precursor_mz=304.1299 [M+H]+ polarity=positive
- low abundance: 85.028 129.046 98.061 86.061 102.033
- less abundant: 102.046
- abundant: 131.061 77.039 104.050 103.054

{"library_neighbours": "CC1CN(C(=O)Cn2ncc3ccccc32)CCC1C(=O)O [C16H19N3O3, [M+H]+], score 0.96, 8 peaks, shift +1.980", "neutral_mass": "303.1219", "candidate_formulas": "C15H23ClFNS (+0.8 ppm), C8H14F5N7 (-1.5 ppm), C15H17N3O4 (+2.4 ppm), C13H14FN7O (-5.8 ppm); 36 CHNOPSFCl formulas within 10 ppm", "formula": "C15H17N3O4", "diagnostic_ions": "77.039 = phenyl", "smiles": "O=C(O)CC1CN(C(=O)Cn2ncc3ccccc32)CCO1", "instrument": "Bruker timsTOF Pro 2", "collision_energy": "60 eV", "ccs": "167.0"}
